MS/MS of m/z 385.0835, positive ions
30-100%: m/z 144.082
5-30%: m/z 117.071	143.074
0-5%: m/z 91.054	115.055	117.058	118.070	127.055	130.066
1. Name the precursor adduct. [M+H]+
2. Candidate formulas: C17H15F3N2O3S (+1.8 ppm), C14H22ClO8P (+5.6 ppm), C17H21O6PS (-8.9 ppm), C16H17ClN2O7 (+9.9 ppm); 199 CHNOPSFCl formulas within 10 ppm
3. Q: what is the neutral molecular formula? C17H15F3N2O3S
4. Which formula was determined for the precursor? C17H16F3N2O3S+
5. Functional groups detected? sulfonamide, benzene ring, indole, trifluoromethyl
6. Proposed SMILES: O=S(=O)(NCCc1c[nH]c2ccccc12)c1ccccc1OC(F)(F)F
7. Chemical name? N-[2-(1H-indol-3-yl)ethyl]-2-(trifluoromethoxy)benzene-1-sulfonamide
8. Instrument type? Bruker timsTOF Pro 2
9. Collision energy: 20/40/60 eV combined
10. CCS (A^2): 177.1
